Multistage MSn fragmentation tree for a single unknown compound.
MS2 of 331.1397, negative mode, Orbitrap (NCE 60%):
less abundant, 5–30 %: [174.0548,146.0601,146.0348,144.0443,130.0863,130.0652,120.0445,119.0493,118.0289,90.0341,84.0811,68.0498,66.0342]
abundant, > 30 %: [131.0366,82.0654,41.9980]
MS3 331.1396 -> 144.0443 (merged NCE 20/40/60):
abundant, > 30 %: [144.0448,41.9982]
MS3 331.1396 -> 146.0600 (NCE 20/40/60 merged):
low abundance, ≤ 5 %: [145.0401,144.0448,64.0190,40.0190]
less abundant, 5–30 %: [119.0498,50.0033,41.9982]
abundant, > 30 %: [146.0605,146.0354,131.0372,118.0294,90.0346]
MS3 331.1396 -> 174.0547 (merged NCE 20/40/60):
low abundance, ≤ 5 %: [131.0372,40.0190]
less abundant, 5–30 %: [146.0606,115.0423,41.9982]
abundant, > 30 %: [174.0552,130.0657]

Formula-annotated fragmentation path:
C16H19N4O4- -(C8H13O3)-> C8H6N4O-
What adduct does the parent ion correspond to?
[M-H]-
Neutral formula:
C16H20N4O4
What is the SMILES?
CC(C)CC(NC(=O)C(C)n1nnc2ccccc2c1=O)C(=O)O
